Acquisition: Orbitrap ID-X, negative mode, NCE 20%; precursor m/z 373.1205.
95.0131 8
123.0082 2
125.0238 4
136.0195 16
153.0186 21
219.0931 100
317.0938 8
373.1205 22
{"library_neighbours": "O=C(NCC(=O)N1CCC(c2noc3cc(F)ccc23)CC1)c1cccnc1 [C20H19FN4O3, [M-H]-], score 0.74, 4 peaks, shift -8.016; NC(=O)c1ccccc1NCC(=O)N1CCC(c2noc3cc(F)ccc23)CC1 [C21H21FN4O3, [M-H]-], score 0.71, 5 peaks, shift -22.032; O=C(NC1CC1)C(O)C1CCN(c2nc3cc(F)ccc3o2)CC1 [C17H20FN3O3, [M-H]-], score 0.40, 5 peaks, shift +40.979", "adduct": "[M-H]-", "neutral_mass": "374.1278", "candidate_formulas": "C19H19FN2O5 (-0.1 ppm), C15H23F4O4P (+2.1 ppm), C12H25ClFN4O4P (-2.2 ppm), C14H22F4N2O3S (-2.5 ppm), C17H24FO6P (-4.5 ppm); 58 CHNOPSFCl formulas within 5 ppm", "formula": "C19H19FN2O5", "smiles": "C1CC(c2noc3cc(F)ccc23)CCN1Cc1oc(CO)cc(=O)c1O"}
